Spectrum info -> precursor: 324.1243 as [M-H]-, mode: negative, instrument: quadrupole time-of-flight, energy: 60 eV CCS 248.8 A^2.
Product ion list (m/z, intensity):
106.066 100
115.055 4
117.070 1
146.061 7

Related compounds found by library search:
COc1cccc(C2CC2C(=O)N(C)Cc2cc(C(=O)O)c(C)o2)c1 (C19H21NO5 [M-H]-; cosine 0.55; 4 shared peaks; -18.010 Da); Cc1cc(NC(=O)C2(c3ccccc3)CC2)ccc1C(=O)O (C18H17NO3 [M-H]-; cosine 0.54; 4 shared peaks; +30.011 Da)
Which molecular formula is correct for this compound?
C19H19NO4
In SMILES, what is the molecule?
O=C(O)Cc1ccccc1NC(=O)CC1OCCc2ccccc21
Compound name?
2-{2-[2-(3,4-dihydro-1H-2-benzopyran-1-yl)acetamido]phenyl}acetic acid
